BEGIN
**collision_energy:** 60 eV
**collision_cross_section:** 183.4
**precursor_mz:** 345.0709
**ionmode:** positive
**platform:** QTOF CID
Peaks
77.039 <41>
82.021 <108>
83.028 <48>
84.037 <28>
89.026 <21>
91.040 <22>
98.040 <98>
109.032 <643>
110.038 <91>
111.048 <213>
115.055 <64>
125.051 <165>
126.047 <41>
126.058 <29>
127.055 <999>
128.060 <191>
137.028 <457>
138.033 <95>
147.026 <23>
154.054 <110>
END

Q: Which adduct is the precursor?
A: [M+H]+
Q: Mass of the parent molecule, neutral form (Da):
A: 344.0631
Q: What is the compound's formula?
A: C17H13FN2O3S
Q: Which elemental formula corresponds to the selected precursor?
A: C17H14FN2O3S+
Q: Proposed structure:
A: NC(=O)c1ccc(NS(=O)(=O)c2cccc3ccccc23)c(F)c1
